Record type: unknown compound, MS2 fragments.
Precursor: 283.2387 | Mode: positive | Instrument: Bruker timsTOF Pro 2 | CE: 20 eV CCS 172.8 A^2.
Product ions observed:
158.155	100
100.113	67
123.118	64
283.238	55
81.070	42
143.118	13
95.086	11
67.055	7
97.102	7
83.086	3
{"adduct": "[M+H]+", "precursor_ion": "C16H31N2O2+", "formula": "C16H30N2O2", "rdbe": "3", "smiles": "OCCC(C)C1(CNC(=O)NC2CCCCC2)CCC1"}
